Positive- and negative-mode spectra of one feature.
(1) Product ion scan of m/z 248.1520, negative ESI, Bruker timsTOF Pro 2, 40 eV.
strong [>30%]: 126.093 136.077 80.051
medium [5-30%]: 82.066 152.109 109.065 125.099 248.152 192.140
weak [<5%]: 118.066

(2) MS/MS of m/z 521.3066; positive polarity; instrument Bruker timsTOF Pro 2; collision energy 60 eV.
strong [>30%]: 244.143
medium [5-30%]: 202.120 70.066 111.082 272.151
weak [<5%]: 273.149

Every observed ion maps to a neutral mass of 249.1593 from 248.1520 as [M-H]-, 249.1587 from 521.3066 as [2M+Na]+.
Q: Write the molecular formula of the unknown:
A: C12H19N5O
Q: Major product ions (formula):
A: from the [2M+Na]+ precursor, 202.120 C11H17NNaO+, 111.082 C7H11O+, 70.066 C4H8N+
Q: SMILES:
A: CC1(C)CC(C(=O)N2CCCC2c2nnn[nH]2)C1
